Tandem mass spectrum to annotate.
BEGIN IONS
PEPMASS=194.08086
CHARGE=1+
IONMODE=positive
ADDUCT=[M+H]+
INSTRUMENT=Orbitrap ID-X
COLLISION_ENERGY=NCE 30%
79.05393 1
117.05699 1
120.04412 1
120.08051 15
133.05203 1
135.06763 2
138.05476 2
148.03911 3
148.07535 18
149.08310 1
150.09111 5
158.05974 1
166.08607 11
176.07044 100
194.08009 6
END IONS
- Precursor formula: C10H12NO3+
- Which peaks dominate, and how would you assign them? 176.07044 C10H10NO2+; 148.07535 C9H10NO+; 120.08051 C8H10N+
- Empirical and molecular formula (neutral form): C10H11NO3
- Functional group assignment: carboxylic acid; aniline nitrogen; benzene ring
- Connectivity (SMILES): CN1CCOc2c(C(=O)O)cccc21
